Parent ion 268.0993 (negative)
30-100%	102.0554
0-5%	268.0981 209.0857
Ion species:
[M-H]-
Formula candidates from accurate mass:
C13H16FNO4 (+0.9 ppm), C11H18F3NOS (+1.7 ppm), C8H19N3O5S (+7.6 ppm); 20 CHNOPSFCl formulas within 10 ppm
Predicted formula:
C13H16FNO4
Fragmentation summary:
102.0554 C4H8NO2-
Any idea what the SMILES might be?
COc1ccc(CC(=O)NC(C)(C)C(=O)O)cc1F
Instrument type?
Bruker timsTOF Pro 2
Collision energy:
stepped 20/40/60 eV
Collision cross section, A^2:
167.9
